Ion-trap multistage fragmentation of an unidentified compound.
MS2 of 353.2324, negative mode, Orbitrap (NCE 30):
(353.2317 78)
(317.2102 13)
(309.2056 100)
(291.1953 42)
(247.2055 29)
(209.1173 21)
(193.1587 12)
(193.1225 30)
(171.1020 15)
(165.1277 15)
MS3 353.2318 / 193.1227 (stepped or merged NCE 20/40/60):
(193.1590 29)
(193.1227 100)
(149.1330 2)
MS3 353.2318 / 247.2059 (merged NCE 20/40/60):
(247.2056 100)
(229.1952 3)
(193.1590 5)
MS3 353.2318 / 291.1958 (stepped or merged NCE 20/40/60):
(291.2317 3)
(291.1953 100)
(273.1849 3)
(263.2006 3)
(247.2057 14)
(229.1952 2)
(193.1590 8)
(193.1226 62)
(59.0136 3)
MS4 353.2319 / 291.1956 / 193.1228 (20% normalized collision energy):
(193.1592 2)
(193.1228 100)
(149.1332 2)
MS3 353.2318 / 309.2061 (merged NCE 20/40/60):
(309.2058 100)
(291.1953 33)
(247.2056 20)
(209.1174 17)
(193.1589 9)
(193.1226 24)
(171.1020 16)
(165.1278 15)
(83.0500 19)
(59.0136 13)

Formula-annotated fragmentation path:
C20H33O5-, minus C8H16O3 gives C12H17O2-
C20H33O5-, minus C3H6O4 gives C17H27O-
C20H33O5-, minus C2H6O2 gives C18H27O3-, minus C6H10O gives C12H17O2-
C20H33O5-, minus C2H4O gives C18H29O4-
adduct	[M-H]-
formula	C20H34O5
smiles	CCCCCC(O)C=CC1C(O)CC(O)C1CC=CCCCC(=O)O
name	(Z)-7-[(1R,3R,5S)-3,5-dihydroxy-2-[(E,3S)-3-hydroxyoct-1-enyl]cyclopentyl]hept-5-enoic acid
reported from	Larix sibirica, Homo sapiens, Allium sativum, Allium cepa and others
